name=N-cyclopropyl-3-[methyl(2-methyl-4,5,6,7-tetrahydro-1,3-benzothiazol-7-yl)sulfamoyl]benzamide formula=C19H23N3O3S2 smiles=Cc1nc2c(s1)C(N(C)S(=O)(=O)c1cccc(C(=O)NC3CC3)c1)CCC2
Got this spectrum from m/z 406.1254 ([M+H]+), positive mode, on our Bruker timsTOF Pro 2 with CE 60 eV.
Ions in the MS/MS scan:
(75.0235,107)(C6H3+) (77.0391,112)(C6H5+) (94.0658,205)(C6H8N+) (105.0344,363)(C7H5O+) (111.0272,125)(C6H7S+) (112.0235,132) (121.0289,114) (122.0609,999)(C7H8NO+) (126.0378,194)(C6H8NS+) (139.0334,373)(C6H7N2S+)
(152.0537,645)(C8H10NS+) (153.0510,989) (167.0649,922)(C8H11N2S+) (168.9962,369)(C7H5O3S+) (170.0281,427)(C7H8NO2S+) (198.0240,938)
CCS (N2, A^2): 188.1
